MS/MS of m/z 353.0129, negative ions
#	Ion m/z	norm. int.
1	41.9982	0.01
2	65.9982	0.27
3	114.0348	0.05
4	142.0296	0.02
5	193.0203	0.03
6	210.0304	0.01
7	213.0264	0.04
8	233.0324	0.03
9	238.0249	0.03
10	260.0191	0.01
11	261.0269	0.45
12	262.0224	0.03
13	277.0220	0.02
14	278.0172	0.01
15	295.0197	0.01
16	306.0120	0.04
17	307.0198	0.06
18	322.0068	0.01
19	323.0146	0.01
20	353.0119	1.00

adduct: [M-H]-
formula: C13H5F3N4O5
fragments: 307.0198 C13H4F3N3O3-; 306.0120 C13H3F3N3O3-; 261.0269 C13H4F3N2O-
rdbe: 12
name: SynuClean-D
smiles: N#Cc1c(C(F)(F)F)c([N+](=O)[O-])c(-c2cccc([N+](=O)[O-])c2)[nH]c1=O
instrument: Orbitrap ID-X
collision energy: merged NCE 20/45/60
